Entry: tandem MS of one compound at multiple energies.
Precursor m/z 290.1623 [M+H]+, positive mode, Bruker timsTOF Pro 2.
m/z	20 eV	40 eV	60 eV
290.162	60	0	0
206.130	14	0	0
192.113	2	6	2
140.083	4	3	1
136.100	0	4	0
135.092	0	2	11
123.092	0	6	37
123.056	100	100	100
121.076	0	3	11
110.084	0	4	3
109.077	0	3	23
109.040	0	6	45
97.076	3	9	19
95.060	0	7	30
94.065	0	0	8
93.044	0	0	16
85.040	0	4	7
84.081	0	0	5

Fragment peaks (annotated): 206.130 C11H16N3O+; 135.092 C8H11N2+; 123.092 C7H11N2+; 123.056 C6H7N2O+; 121.076 C7H9N2+; 109.077 C6H9N2+; 109.040 C5H5N2O+; 97.076 C5H9N2+. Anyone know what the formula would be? C14H19N5O2. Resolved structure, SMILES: Cc1cnn(C)c1C(=O)NC1CCCC1Oc1cn[nH]c1. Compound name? 1,4-dimethyl-N-[(1S,2R)-2-(1H-pyrazol-4-yloxy)cyclopentyl]-1H-pyrazole-5-carboxamide.
